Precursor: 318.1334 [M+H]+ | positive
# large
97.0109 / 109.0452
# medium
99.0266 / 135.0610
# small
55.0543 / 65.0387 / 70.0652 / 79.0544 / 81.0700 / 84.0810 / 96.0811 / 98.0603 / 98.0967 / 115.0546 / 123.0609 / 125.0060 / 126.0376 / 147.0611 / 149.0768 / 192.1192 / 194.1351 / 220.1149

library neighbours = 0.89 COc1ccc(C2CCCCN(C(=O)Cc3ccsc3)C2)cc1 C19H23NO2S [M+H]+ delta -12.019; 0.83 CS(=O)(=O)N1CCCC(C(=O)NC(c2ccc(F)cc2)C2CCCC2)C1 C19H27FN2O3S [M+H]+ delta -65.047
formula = C18H20FNOS
precursor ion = C18H21FNOS+
groups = amide, benzene ring, thiophene, aryl fluoride
smiles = O=C(Cc1cccs1)N1CCCCC(c2ccc(F)cc2)C1
instrument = Orbitrap ID-X
collision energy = NCE 60
